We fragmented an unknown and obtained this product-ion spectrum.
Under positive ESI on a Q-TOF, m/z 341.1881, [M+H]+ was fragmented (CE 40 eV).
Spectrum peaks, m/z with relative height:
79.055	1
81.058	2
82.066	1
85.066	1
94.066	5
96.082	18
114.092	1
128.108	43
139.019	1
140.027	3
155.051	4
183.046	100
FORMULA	C17H25FN2O4
NAME	2-fluoro-4,5-dimethoxy-N-{[(2S,4S)-4-methoxy-1-methylpyrrolidin-2-yl]methyl}-N-methylbenzamide
SMILES	COc1cc(F)c(C(=O)N(C)CC2CC(OC)CN2C)cc1OC
